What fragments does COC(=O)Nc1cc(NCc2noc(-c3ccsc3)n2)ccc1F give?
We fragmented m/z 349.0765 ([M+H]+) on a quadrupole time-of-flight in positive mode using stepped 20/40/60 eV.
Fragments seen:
+++ (> 30 %): m/z 197.073; 165.047; 110.990
++ (5–30 %): m/z 329.070; 311.060; 298.052; 274.045; 271.060; 222.068; 190.042; 137.028
+ (≤ 5 %): m/z 82.995
Collision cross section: 171.1
